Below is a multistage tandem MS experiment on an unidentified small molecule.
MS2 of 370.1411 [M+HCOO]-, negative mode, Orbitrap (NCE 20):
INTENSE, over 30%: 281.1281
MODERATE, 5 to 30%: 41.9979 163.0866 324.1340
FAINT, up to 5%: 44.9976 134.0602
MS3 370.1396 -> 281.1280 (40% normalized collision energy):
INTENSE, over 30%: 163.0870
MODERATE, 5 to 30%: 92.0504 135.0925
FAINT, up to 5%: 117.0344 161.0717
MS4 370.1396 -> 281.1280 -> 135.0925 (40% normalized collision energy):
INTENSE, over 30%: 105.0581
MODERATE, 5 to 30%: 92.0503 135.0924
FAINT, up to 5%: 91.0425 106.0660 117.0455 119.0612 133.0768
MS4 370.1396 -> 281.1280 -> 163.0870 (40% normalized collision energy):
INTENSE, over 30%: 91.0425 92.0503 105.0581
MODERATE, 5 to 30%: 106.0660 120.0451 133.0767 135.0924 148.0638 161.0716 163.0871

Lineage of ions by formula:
C19H20N3O5- -(C2H3NO3)-> C17H17N2O2- -(C9H6O2)-> C8H11N2-
C19H20N3O5- -(C2H3NO3)-> C17H17N2O2- -(C8H6O)-> C9H11N2O-
Formula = C18H19N3O3
Smiles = CN(C)C(=O)c1cccc(NC(=O)NC2COc3ccccc32)c1
